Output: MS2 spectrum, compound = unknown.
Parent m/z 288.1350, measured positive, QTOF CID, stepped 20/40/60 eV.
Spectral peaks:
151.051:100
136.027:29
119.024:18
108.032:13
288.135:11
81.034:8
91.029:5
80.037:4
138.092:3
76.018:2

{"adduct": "[M+H]+", "formula": "C15H17N3O3", "name": "3-cyclopropyl-3-[(furan-2-yl)methyl]-1-(6-methoxypyridin-3-yl)urea", "smiles": "COc1ccc(NC(=O)N(Cc2ccco2)C2CC2)cn1"}
